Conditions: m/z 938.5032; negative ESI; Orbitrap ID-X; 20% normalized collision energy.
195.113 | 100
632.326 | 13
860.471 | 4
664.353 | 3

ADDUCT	[M+HCOO]-
FORMULA	C50H67N7O8
PRECURSOR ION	C51H68N7O10-
CLASS	Organic acids and derivatives > Carboxylic acids and derivatives > Amino acids, peptides, and analogues
GROUPS	amide; methoxy; aniline nitrogen; carbamate; benzene ring; pyrrolidine
SMILES	COC(=O)NC(C(=O)N1CCCC1C(=O)Nc1ccc(C2CCC(c3ccc(NC(=O)C4CCCN4C(=O)C(NC(=O)OC)C(C)C)cc3)N2c2ccc(C(C)(C)C)cc2)cc1)C(C)C
NAME	Ombitasvir
